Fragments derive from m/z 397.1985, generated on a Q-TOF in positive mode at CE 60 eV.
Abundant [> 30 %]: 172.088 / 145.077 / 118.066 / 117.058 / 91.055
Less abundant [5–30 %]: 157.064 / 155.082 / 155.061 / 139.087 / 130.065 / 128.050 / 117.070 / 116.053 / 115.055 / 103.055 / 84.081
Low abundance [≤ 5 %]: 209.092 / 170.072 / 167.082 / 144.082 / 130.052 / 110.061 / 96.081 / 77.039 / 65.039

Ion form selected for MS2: [M+H]+. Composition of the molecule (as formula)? C20H24N6O3. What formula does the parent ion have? C20H25N6O3+. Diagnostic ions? 91.055 = benzyl/tropylium. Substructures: amide; imide; urea; benzene ring. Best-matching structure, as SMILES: c1(-n2cncn2)ccc(C(C)NC(=O)CCN2C(=O)NC3(CCCC3)C2=O)cc1.
